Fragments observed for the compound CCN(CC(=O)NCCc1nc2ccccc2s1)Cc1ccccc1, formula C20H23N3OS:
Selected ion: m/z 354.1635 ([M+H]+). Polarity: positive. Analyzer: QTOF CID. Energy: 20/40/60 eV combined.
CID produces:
m/z 91.055 100 C7H7+, 109.011 2, 148.113 41 C10H14N+, 162.038 17 C9H8NS+, 193.134 11 C11H17N2O+, 252.084 8, 354.164 34 C20H24N3OS+
CCS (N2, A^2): 186.8
